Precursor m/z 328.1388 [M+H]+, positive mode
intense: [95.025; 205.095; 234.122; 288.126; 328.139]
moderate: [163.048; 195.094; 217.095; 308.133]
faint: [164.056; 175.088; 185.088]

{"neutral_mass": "327.1307", "formula": "C14H16F3N5O", "smiles": "c1(C(F)(F)F)cn(C)c(C2CCCN(C(=O)c3cc[nH]n3)C2)n1", "instrument": "Bruker timsTOF Pro 2", "collision_energy": "stepped 20/40/60 eV", "ccs": "166.5"}
